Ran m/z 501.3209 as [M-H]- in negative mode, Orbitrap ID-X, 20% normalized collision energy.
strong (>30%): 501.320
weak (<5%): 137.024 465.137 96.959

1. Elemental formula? C30H46O6
2. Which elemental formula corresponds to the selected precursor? C30H45O6-
3. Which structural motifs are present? carboxylic acid; alcohol
4. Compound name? Ilexgenin A
5. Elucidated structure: CC1CCC2(C(=O)O)CCC3(C)C(=CCC4C5(C)CCC(O)C(C)(C(=O)O)C5CCC43C)C2C1(C)O
6. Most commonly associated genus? Ilex
